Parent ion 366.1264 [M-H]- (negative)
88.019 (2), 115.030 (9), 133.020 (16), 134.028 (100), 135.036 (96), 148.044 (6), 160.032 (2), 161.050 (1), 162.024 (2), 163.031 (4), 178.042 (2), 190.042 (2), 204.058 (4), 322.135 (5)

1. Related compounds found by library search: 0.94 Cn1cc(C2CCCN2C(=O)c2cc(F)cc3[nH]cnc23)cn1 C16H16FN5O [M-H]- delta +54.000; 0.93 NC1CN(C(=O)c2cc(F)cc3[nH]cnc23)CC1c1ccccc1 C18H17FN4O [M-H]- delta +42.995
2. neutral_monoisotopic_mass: 367.1332
3. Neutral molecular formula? C20H18FN3O3
4. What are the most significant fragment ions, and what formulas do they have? 322.135 C19H17FN3O-, 135.036 C7H4FN2-, 134.028 C7H3FN2-, 133.020 C7H2FN2-, 115.030 C7H3N2-
5. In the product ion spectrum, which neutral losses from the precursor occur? CO2 (carbon dioxide) to 322.135
6. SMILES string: c1cccc(C2(C(=O)O)CCN(C(=O)c3cc(F)cc4[nH]cnc34)CC2)c1
7. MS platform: Bruker timsTOF Pro 2
8. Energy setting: 60 eV
9. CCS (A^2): 191.8
